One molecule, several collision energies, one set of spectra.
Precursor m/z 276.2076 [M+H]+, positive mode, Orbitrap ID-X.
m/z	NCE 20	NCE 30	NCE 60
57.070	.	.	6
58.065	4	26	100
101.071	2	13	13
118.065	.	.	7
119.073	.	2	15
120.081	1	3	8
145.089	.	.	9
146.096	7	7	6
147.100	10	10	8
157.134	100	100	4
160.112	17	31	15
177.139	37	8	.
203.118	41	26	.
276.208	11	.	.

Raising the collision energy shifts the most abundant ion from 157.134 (C8H17N2O+) to 58.065 (C3H8N+).
1. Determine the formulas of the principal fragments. 203.118 C12H15N2O+; 177.139 C11H17N2+; 160.112 C11H14N+; 157.134 C8H17N2O+; 119.073 C8H9N+; 101.071 C4H9N2O+; 58.065 C3H8N+
2. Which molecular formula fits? C16H25N3O
3. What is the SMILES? CCC(C)NC(=O)NCC(C)N1CCc2ccccc21
